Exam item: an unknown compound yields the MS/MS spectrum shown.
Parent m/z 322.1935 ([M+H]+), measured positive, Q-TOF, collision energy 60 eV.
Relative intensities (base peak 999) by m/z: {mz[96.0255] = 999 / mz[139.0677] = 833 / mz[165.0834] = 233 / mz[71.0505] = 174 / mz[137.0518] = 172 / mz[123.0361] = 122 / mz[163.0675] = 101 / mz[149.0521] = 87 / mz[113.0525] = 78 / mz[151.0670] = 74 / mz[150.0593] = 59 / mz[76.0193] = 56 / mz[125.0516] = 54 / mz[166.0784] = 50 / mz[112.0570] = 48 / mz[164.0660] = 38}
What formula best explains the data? C17H24FN3O2
Suggested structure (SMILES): CC(C)OC1(C(=O)N2CCN(c3cccc(F)n3)CC2)CCC1
